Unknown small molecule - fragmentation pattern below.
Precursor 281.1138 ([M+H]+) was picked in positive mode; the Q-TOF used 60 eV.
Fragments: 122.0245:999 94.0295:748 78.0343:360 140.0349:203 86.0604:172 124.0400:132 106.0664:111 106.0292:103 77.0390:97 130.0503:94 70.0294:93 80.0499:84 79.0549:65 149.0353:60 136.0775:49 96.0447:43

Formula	C13H16N2O5
Smiles	CCOc1ccc(C(=O)N2CCOCC2C(=O)O)cn1
